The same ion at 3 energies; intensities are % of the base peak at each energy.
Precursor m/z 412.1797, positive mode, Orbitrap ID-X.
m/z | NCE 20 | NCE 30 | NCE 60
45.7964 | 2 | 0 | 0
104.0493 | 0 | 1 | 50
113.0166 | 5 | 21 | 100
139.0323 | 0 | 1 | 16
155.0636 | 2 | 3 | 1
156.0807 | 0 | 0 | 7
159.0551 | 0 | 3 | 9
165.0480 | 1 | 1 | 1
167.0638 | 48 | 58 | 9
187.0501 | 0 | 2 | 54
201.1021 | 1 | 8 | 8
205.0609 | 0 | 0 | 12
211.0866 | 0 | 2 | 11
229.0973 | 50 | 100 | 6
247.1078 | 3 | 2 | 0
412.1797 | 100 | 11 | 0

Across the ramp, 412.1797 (C21H26N5O2S+) is the base peak at the low end and 113.0166 (C4H5N2S+) at the high end.
Adduct: [M+H]+. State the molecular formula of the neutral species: C21H25N5O2S. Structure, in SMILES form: CCCOc1cn(-c2ccccc2)nc1C(=O)NC1CCN(c2nccs2)CC1. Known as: 1-phenyl-4-propoxy-N-[1-(1,3-thiazol-2-yl)piperidin-4-yl]-1H-pyrazole-3-carboxamide.
